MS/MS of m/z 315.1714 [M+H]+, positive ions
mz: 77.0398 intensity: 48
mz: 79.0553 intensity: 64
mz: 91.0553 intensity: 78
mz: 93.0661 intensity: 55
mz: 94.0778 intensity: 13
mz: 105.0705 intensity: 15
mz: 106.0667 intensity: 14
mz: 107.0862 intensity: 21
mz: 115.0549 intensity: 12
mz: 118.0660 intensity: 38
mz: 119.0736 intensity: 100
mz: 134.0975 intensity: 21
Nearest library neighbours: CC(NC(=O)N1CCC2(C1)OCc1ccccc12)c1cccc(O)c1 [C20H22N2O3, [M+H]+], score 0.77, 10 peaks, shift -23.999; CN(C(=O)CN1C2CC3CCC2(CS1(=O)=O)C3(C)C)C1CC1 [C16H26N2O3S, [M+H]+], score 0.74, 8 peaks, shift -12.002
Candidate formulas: C12H28Cl2N4O (+0.3 ppm), C18H22N2O3 (+3.4 ppm), C18H22F4 (-5.2 ppm), C13H28F2N2S2 (-6.6 ppm), C15H26N2O3S (-7.3 ppm); 36 CHNOPSFCl formulas within 10 ppm
From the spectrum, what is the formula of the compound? C18H22N2O3
The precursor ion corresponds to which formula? C18H23N2O3+
Assign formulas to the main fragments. 134.0975 C9H12N+, 119.0736 C8H9N+, 118.0660 C8H8N+, 91.0553 C7H7+, 77.0398 C6H5+
Which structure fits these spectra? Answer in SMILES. CC(C)OC(=O)c1ccn(Cc2cccc(C(C)C)n2)c(=O)c1
MS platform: Bruker timsTOF Pro 2
Collision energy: 60 eV
Collision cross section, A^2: 179.2
